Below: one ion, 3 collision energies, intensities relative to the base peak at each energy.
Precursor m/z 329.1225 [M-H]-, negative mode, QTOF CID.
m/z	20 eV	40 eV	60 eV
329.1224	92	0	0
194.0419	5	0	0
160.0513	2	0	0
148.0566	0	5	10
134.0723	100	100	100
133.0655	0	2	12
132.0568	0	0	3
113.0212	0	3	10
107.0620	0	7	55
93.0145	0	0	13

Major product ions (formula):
148.0566 C9H7FN-, 134.0723 C7H8N3-, 113.0212 C6H3F2-, 107.0620 C6H7N2-, 93.0145 C6H2F-
Chemical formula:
C17H16F2N4O
Top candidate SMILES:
O=C(Nc1cnc(C2CC2)nc1)N1CCc2c(F)ccc(F)c2C1
